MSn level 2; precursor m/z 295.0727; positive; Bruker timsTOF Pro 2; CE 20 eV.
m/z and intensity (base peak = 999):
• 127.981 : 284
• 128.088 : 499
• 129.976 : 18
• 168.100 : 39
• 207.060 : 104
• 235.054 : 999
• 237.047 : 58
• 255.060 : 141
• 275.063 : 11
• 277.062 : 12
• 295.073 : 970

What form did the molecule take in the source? [M+H]+
Determine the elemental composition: C11H13F3N2O2S
Which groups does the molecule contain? amide, pyrrolidine, thiazole, trifluoromethyl
Which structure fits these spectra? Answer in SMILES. FC(F)(F)C1CCN(C(=O)c2csc(=O)[nH]2)C1(C)C
Library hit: 4-[2,2-dimethyl-3-(trifluoromethyl)pyrrolidine-1-carbonyl]-2,3-dihydro-1,3-thiazol-2-one
